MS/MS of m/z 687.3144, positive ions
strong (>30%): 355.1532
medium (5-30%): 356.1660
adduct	[2M+Na]+
formula	C20H20N4O
precursor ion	C40H40N8NaO2+
instrument	Bruker timsTOF Pro 2
collision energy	20 eV
ccs	249.7
